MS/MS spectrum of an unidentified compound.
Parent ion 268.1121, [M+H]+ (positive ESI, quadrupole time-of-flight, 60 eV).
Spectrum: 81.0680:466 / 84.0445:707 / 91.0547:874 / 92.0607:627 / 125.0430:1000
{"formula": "C12H17N3O2S", "smiles": "CCc1ccc(CNC(=O)NC2CNC(=O)C2)s1"}
